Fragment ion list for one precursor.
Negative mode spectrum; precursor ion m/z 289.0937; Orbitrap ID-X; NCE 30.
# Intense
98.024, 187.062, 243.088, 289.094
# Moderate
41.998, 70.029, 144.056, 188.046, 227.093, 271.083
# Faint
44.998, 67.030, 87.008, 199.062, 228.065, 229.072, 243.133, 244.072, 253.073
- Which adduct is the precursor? [M-H]-
- Characteristic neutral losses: H2O (water) to 271.083, CH2O2 (formic acid (or H2O + CO)) to 243.088
- What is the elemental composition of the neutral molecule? C13H14N4O4
- Functional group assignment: carboxylic acid, amide, alcohol, pyridine, imidazole
- Give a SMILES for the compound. CC(O)(CNC(=O)c1ccc(-n2ccnc2)nc1)C(=O)O
